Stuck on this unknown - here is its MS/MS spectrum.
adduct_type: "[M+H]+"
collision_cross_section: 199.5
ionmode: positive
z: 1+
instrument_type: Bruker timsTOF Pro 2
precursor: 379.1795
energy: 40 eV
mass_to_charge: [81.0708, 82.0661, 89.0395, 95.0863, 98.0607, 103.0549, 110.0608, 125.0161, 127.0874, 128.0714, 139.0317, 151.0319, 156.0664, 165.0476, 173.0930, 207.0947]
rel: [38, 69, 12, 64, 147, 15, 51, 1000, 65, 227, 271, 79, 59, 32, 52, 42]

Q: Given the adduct [M+H]+, what is the neutral mass? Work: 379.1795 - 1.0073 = 378.1722 Da.
Of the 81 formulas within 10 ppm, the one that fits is C20H27ClN2O3 (+3.2 ppm, RDBE 8).
Given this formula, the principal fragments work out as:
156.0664 C7H10NO3+, loss of C13H18ClN
151.0319 C9H8Cl+, loss of C11H20N2O3
139.0317 C8H8Cl+, loss of C12H20N2O3
128.0714 C6H10NO2+, loss of C14H18ClNO
127.0874 C6H11N2O+, loss of C14H17ClO2
125.0161 C7H6Cl+, loss of C13H22N2O3; chlorobenzyl
98.0607 C5H8NO+, loss of C15H20ClNO2
95.0863 C7H11+, loss of C13H17ClN2O3
82.0661 C5H8N+, loss of C15H20ClNO3
Cleavage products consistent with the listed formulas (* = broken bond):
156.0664 *C(=O)C1CCC(C(=O)O)NC1
128.0714 *C1CCC(C(=O)O)NC1
127.0874 *NC(=O)C1CCC(*)NC1
125.0161 *C(*)c1cccc(Cl)c1
These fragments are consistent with 5-{[(3-chlorophenyl)(cyclohexyl)methyl]carbamoyl}piperidine-2-carboxylic acid, C20H27ClN2O3 (O=C(NC(c1cccc(Cl)c1)C1CCCCC1)C1CCC(C(=O)O)NC1).
